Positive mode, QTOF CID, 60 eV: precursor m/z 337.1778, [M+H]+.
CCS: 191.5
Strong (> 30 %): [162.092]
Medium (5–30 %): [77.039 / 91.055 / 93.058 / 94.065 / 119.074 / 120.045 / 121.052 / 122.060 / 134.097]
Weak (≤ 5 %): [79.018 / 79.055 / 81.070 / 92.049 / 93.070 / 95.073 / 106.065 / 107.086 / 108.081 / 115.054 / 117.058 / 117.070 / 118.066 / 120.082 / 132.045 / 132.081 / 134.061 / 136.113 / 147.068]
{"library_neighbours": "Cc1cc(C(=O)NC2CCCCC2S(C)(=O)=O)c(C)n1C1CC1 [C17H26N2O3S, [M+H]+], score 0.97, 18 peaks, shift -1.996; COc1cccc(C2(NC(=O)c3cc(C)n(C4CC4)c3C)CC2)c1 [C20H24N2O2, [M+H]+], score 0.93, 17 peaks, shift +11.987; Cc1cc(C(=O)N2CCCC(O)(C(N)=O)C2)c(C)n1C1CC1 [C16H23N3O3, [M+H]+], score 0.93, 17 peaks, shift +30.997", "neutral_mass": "336.1699", "formula": "C18H20N6O", "precursor_ion": "C18H21N6O+", "fragments": "162.092 C10H12NO+; 134.097 C9H12N+; 122.060 C7H8NO+; 120.045 C7H6NO+; 94.065 C6H8N+; 93.058 C6H7N+; 91.055 C7H7+; 77.039 C6H5+", "smiles": "Cc1cc(C(=O)Nc2ccc(Cc3nnn[nH]3)cc2)c(C)n1C1CC1"}
